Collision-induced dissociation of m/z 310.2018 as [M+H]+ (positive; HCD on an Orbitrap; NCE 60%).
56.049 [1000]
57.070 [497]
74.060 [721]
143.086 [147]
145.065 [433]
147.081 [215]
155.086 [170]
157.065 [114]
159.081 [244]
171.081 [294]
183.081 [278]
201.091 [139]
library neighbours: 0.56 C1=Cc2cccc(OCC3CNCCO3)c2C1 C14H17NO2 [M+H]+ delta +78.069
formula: C17H27NO4
fragments: 74.060 C3H8NO+, 57.070 C4H9+, 56.049 C3H6N+
class: Benzenoids > Tetralins
groups: alcohol; secondary amine; benzene ring
smiles: CC(C)(C)NCC(O)COc1cccc2c1CC(O)C(O)C2
name: nadolol
